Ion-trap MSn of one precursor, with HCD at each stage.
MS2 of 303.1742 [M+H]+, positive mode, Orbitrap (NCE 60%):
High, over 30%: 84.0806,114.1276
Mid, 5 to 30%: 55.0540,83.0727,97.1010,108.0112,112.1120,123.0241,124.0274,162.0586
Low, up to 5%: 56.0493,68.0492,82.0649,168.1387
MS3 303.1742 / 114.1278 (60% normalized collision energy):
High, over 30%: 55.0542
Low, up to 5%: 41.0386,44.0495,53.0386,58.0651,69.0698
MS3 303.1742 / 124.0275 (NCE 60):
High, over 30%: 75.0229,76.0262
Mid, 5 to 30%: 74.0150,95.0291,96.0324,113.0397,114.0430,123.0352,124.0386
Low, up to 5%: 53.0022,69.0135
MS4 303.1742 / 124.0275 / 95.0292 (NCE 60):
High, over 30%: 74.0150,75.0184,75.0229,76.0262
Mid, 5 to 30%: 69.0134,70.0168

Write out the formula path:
C14H27N2O3S+, minus C7H11NO3S gives C7H16N+
Provide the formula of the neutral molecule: C14H26N2O3S
Output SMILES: CC1CC(C)CN(C(=O)C2CCCN(S(C)(=O)=O)C2)C1
